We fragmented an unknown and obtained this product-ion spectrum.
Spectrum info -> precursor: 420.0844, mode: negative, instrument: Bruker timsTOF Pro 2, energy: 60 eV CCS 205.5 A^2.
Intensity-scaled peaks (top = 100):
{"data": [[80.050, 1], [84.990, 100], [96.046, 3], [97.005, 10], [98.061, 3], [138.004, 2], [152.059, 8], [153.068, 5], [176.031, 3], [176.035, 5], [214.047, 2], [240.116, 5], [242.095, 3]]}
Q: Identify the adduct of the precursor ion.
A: [M-H]-
Q: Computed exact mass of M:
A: 421.0919
Q: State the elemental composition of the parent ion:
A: C16H17F3N3O5S-
Q: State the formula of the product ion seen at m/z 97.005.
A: C3HN2O2-
Q: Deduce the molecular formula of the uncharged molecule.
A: C16H18F3N3O5S
Q: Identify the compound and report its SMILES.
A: O=C(NCC1CS(=O)(=O)C1)NC1CCN(c2cccc(OC(F)(F)F)c2)C1=O
